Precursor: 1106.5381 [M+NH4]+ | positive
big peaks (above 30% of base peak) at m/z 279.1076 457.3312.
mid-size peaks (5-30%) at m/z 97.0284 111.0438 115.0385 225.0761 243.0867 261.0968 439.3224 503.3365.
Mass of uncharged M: 1088.5040. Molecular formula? C52H80O24. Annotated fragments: 279.1076 C11H19O8+, 243.0867 C11H15O6+, 97.0284 C5H5O2+. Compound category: Lipids and lipid-like molecules > Prenol lipids > Terpene glycosides. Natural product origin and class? Terpenoids > Triterpenoids > Oleanane triterpenoids. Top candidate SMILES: CC1OC(OC2C(OC(=O)C34CCC(C)(C)CC3C3=CCC5C6(C)CC(O)C(OC7OC(C(=O)O)C(O)C(O)C7O)C(C)(C(=O)O)C6CCC5(C)C3(C)CC4)OCC(O)C2O)C(O)C(O)C1OC1OCC(O)C(O)C1O. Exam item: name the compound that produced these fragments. 3-GluA-28-Xyl(1-4)Rha(1-2)Ara Medicagenic acid (NMR). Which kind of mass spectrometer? Orbitrap ID-X. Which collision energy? NCE 15%.
